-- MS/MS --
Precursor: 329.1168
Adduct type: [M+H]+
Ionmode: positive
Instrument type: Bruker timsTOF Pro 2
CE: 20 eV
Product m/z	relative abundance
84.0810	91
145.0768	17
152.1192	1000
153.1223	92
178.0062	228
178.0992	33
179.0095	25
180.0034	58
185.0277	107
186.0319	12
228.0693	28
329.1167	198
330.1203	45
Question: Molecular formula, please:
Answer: C17H17ClN4O
Question: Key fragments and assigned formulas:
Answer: 178.0062 C9H5ClNO+; 152.1192 C8H14N3+; 84.0810 C5H10N+
Question: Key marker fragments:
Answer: 84.0810 = tetrahydropyridinium (piperidine type)
Question: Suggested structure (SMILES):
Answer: O=C(c1c[nH]c2cc(Cl)ccc12)N1CCCC(n2cccn2)C1
